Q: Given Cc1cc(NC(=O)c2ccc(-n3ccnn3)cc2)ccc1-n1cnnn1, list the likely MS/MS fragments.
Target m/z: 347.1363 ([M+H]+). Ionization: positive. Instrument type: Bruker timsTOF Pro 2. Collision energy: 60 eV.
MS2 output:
74.015(59) [C6H2+]
75.023(262) [C6H3+]
76.031(428) [C6H4+]
89.039(999) [C7H5+]
91.054(102) [C7H7+]
92.049(158) [C6H6N+]
104.026(743)
116.050(744) [C8H6N+]
119.060(92)
144.045(155)
145.064(196)
146.072(82) [C8H8N3+]
152.060(107)
153.070(52)
165.070(193)
166.069(174)
179.060(107)
180.080(343) [C13H10N+]
181.088(108) [C13H11N+]
206.072(75)
CCS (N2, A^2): 197.0
